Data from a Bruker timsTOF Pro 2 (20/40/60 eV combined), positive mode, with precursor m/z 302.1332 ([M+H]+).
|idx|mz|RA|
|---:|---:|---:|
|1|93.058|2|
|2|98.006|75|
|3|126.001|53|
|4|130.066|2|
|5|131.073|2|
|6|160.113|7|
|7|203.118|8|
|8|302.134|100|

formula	C16H19N3OS
smiles	Cc1ncc(C(=O)N2CCC(Cc3ccccn3)CC2)s1
